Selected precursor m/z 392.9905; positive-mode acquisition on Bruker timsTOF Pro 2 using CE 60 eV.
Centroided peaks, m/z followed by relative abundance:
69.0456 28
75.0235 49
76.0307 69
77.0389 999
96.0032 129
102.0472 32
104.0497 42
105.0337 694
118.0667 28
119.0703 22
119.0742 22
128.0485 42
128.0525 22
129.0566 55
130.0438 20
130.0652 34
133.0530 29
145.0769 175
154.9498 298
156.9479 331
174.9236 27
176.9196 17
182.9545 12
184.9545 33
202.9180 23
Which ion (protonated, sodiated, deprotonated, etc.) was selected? [M+H]+. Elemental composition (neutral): C16H13BrN2O3S. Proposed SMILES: Cc1noc(-c2ccccc2)c1NS(=O)(=O)c1cccc(Br)c1. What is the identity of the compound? 3-bromo-N-(3-methyl-5-phenyl-1,2-oxazol-4-yl)benzene-1-sulfonamide.
